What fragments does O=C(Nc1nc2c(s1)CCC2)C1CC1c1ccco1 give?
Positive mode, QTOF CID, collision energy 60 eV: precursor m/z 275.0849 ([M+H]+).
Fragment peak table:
tall (>30%): 77.039,141.049,79.055 | medium (5-30%): 99.027,107.050,114.038 | short (<5%): 81.034,82.065,97.011,113.018
